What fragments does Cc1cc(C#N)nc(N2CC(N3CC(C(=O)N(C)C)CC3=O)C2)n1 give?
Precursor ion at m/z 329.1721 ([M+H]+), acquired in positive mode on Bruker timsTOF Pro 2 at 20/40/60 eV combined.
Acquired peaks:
118.0408 0.04
140.0713 0.14
147.0673 0.11
154.0875 0.04
173.0834 0.46
185.0831 0.05
202.1100 0.04
329.1724 1.00
CCS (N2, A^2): 171.6
